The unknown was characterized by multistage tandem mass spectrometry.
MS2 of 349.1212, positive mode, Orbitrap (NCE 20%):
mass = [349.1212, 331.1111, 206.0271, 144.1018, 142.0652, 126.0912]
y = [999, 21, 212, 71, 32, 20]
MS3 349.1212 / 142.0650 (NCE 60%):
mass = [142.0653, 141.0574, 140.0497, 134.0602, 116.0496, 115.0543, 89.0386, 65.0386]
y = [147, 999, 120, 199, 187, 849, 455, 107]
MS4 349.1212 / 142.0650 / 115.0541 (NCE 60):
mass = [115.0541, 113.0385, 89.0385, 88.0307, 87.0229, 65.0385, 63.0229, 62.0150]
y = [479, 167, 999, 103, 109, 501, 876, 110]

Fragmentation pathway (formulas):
C17H21N2O4S+, minus C7H13NO4S gives C10H8N+, minus CHN gives C9H7+
Adduct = [M+H]+
Formula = C17H20N2O4S
Name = 2-ethyl-1-[(7-methylquinolin-8-yl)sulfonyl]pyrrolidine-3-carboxylic acid
Smiles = c1ccnc2c(S(=O)(=O)N3CCC(C(=O)O)C3CC)c(C)ccc12
